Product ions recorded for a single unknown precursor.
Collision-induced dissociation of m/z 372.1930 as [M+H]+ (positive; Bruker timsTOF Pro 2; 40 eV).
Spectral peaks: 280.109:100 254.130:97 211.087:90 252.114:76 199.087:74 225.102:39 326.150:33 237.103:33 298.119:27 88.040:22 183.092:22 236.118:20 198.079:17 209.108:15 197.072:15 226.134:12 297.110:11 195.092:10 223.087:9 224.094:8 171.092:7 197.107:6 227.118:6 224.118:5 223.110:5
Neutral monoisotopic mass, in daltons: 371.1845. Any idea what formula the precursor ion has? C20H26N3O4+. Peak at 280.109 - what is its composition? C16H14N3O2+. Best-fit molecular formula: C20H25N3O4. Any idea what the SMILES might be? CCOC(=O)c1c(N2CCN(C(=O)OCC)CC2)nc2ccccc2c1C.
